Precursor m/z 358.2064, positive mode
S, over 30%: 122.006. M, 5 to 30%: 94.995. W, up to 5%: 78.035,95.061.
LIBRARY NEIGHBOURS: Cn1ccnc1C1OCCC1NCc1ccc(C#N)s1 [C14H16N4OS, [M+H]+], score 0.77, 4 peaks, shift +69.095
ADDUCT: [M+H]+
CANDIDATE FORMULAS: C19H27N5S (+1.1 ppm), C17H34Cl2FNO (-2.9 ppm), C18H31NO4S (+4.9 ppm), C10H27N7O7 (+5.4 ppm), C16H31N5S2 (-8.3 ppm); 36 CHNOPSFCl formulas within 10 ppm
FORMULA: C19H27N5S
FRAGMENTS: 122.006 C6H4NS+, 94.995 C5H3S+
SMILES: CCN1CCCC(CN(C)Cc2ccc(C#N)s2)C1c1cnn(C)c1
INSTRUMENT: Bruker timsTOF Pro 2
COLLISION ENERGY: 60 eV
CCS: 186.9
